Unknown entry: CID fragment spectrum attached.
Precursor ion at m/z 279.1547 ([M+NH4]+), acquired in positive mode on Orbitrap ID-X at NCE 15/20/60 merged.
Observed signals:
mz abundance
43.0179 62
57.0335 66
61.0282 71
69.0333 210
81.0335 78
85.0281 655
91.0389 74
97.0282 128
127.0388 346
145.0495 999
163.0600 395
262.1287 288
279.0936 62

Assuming [M+NH4]+, subtracting the adduct gives 279.1547 - 18.0338 = 261.1209 Da for the neutral.
Neutral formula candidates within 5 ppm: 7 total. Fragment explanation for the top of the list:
C11H19NO6 -1.4 ppm, 84%
C7H15F4N5O -1.5 ppm, 20%
C12H20FNO2S +3.8 ppm, 38%
C12H23NOS2 -4.7 ppm, 19%
Only C11H19NO6 explains m/z 145.0495, assigning it to C6H9O4+; C12H20FNO2S does not.
Fragment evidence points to C11H19NO6; deviation -1.4 ppm, 3 rings plus double bonds.
So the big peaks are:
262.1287 C11H20NO6+, loss of ammonia from the adduct (H3N)
163.0600 C6H11O5+, loss of C5H12N2O
145.0495 C6H9O4+, loss of C5H14N2O2
127.0388 C6H7O3+, loss of C5H16N2O3
85.0281 C4H5O2+, loss of C7H18N2O4
Substructures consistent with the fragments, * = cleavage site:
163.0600 *C1OC(CO)C(O)C(O)C1O
Hence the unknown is CC(C#N)C(C)OC1OC(CO)C(O)C(O)C1O, corresponding to C11H19NO6.
